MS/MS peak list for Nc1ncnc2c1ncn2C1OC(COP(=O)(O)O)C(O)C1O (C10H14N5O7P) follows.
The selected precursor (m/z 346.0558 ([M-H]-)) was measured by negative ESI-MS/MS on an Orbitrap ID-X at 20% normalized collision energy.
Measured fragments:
78.9585 ... 0.73 <O3P->; 96.9691 ... 0.25 <H2O4P->; 134.0467 ... 0.03 <C5H4N5->; 150.9794 ... 0.04; 192.9897 ... 0.02; 211.0003 ... 0.10; 346.0546 ... 1.00 <C10H13N5O7P->
